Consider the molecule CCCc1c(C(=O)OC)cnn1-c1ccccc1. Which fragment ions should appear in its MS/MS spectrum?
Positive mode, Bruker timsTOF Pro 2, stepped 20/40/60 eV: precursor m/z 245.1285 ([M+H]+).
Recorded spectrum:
strong (>30%): 245.1301
medium (5-30%): 213.1034 201.1399 171.0562 159.0925 157.0770 130.0657 77.0390
weak (<5%): 171.0926 158.0848 156.0692 146.0972 132.0781 117.0585 116.0505 104.0501 91.0547
Collision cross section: 154.9
